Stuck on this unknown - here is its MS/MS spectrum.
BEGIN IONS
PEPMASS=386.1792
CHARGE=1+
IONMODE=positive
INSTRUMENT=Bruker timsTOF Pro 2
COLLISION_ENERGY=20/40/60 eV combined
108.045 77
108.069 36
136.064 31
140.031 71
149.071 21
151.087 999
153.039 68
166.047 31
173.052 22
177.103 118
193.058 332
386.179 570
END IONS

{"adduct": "[M+H]+", "formula": "C20H21F2N5O", "smiles": "COc1ccnc(N2CCN(Cc3ccn(-c4c(F)cccc4F)n3)CC2)c1"}
